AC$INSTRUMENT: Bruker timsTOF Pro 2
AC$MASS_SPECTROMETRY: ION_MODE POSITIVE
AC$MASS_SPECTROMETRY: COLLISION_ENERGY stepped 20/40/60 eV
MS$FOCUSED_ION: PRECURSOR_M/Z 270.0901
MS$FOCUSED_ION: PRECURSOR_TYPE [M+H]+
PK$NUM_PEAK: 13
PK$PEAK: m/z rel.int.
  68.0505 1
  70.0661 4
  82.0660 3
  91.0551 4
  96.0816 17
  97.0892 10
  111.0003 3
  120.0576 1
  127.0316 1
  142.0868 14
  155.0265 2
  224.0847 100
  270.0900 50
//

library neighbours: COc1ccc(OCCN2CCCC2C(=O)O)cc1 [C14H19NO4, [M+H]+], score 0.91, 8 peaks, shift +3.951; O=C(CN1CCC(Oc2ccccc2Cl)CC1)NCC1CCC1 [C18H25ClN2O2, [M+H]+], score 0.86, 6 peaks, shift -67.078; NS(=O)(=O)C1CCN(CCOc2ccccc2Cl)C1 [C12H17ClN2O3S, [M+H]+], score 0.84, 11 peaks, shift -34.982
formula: C13H16ClNO3
precursor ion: C13H17ClNO3+
neutral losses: CH2O2 (formic acid (or H2O + CO)) to 224.0847
diagnostic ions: 70.0661 = pyrrolinium (proline/pyrrolidine immonium)
smiles: O=C(O)C1CCCN1CCOc1ccc(Cl)cc1
